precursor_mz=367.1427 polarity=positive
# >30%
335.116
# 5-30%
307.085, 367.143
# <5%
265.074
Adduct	[M+H]+
Neutral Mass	366.1346
Candidate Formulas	C19H18F4N2O (-0.3 ppm), C17H15FN8O (+0.4 ppm), C18H23ClN2O4 (+2.2 ppm); 94 CHNOPSFCl formulas within 10 ppm
Formula	C18H23ClN2O4
Fragments	335.116 C17H20ClN2O3+, 307.085 C15H16ClN2O3+, 265.074 C13H14ClN2O2+
Smiles	COCCC1COCCN1C(=O)C1CCN(c2ccc(Cl)cc2)C1=O
Instrument	Bruker timsTOF Pro 2
Collision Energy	20 eV
Ccs	186.9
